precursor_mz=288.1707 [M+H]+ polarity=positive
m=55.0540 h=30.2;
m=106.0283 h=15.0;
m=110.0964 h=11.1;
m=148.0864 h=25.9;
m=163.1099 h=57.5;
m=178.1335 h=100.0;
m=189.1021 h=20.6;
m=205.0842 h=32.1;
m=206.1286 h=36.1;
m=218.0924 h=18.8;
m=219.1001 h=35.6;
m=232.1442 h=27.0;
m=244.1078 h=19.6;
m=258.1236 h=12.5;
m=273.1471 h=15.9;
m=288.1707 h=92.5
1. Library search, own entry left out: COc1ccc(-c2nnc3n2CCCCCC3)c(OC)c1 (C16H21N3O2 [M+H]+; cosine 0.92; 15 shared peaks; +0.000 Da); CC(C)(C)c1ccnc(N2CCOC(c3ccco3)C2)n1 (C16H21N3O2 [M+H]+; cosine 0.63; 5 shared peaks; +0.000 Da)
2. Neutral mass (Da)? 287.1634
3. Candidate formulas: C16H21N3O2 (+0.2 ppm), C7H23FN7O2P (-0.2 ppm), C8H23ClFN7O (-0.8 ppm), C11H24F3N3S (-3.1 ppm), C13H22FN3O3 (-3.8 ppm); 9 CHNOPSFCl formulas within 5 ppm
4. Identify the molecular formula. C16H21N3O2
5. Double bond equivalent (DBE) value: 8
6. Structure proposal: COc1ccc(CNC(=O)c2cnn(C(C)C)c2C)cc1
7. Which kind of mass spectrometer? Orbitrap ID-X
8. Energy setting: 45% (normalized)
